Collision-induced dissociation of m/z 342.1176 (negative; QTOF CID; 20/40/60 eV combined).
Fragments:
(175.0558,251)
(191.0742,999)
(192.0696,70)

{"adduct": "[M-H]-", "formula": "C17H15F2N5O", "smiles": "O=C(NCc1cccc(F)c1)NCc1nc(-c2ccc(F)cc2)n[nH]1"}
